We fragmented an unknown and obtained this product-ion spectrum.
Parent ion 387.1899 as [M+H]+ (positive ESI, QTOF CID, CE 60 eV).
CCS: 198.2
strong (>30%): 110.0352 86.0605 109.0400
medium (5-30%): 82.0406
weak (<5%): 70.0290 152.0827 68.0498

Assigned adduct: [M+H]+. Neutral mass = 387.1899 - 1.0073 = 386.1826 Da.
85 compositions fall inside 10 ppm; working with C17H22N8O3 (+2.9 ppm; RDBE 11).
Fragment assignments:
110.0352 C4H4N3O+, loss of C13H19N5O2
109.0400 C5H5N2O+, loss of C12H18N6O2
86.0605 C4H8NO+, loss of C13H15N7O2
82.0406 C3H4N3+, loss of C14H19N5O3
70.0290 C3H4NO+, loss of C14H19N7O2
Annotation: c1nn(C)cc1-c1nc(C2COCCN2C(=O)Nc2ccn(C(C)C)n2)no1, C17H22N8O3
